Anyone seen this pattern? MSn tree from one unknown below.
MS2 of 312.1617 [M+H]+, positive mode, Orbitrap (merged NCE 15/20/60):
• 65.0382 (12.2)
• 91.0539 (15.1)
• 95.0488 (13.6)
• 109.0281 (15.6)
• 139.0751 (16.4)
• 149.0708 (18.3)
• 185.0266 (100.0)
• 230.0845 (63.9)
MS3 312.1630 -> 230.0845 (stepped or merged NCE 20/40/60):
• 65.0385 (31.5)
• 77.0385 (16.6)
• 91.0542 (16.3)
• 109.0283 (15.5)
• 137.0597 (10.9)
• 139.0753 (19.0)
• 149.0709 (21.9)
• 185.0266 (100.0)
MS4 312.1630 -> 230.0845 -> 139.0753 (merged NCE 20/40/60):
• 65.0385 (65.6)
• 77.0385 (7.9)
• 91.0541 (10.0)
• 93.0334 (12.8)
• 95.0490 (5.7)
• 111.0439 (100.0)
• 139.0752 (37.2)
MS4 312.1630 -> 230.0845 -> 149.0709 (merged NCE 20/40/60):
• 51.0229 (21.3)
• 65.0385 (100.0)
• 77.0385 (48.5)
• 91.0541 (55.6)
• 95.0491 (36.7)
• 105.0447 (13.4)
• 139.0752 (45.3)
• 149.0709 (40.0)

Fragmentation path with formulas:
C16H26NO3S+ -(C6H10)-> C10H16NO3S+
{"formula": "C16H25NO3S", "smiles": "C1CCCC(N(CC)S(=O)(=O)c2ccc(OCC)cc2)C1"}
